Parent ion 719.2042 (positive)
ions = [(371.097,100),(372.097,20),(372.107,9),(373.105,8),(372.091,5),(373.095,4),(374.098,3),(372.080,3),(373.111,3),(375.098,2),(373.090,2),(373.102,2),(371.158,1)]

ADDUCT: [2M+Na]+
FORMULA: C16H20N4OS2
INSTRUMENT: Bruker timsTOF Pro 2
COLLISION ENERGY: 40 eV
CCS: 256.4
